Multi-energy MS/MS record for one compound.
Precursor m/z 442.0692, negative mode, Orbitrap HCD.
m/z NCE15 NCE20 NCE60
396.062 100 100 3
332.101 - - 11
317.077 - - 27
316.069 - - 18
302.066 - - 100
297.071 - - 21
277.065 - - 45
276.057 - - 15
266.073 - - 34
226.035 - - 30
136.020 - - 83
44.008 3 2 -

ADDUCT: [M+HCOO]-
FRAGMENTS: 396.062 C17H13F3N3O3S-
FORMULA: C17H14F3N3O3S
CLASS: Pyrazoles
SMILES: COc1ccc(-c2cc(C(F)F)nn2-c2ccc(S(N)(=O)=O)cc2)cc1F
NAME: Deracoxib
